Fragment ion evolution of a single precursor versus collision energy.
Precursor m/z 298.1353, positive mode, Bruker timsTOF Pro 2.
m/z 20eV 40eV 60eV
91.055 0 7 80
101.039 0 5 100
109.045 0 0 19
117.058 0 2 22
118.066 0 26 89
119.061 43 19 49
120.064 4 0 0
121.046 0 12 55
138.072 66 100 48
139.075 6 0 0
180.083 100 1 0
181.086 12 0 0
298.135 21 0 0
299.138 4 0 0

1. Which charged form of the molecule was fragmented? [M+H]+
2. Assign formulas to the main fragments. 180.083 C10H11FNO+, 138.072 C8H9FN+, 121.046 C8H6F+, 109.045 C7H6F+
3. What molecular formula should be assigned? C17H16FN3O
4. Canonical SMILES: CC(=O)NC(Cn1cnc2ccccc21)c1ccc(F)cc1
5. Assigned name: N-[2-(1H-1,3-benzodiazol-1-yl)-1-(4-fluorophenyl)ethyl]acetamide
